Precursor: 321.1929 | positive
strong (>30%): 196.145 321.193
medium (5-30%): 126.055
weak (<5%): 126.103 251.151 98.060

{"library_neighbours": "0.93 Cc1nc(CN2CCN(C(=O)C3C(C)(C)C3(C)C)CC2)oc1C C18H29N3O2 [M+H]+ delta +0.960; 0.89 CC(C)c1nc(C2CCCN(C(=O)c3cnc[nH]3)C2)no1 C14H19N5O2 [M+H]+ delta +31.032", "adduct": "[M+H]+", "neutral_mass": "320.1848", "candidate_formulas": "C16H24N4O3 (+2.4 ppm), C14H26F2N4S (+3.1 ppm), C16H24F4N2 (-6.1 ppm), C11H22F2N8O (-8.9 ppm); 18 CHNOPSFCl formulas within 10 ppm", "formula": "C16H24N4O3", "fragments": "196.145 C10H18N3O+; 126.055 C6H8NO2+", "smiles": "CC(C)c1nc(C2CCN(C(=O)C3CCNC(=O)C3)CC2)no1", "name": "4-{4-[5-(propan-2-yl)-1,2,4-oxadiazol-3-yl]piperidine-1-carbonyl}piperidin-2-one", "instrument": "Bruker timsTOF Pro 2", "collision_energy": "20 eV", "ccs": "172.6"}
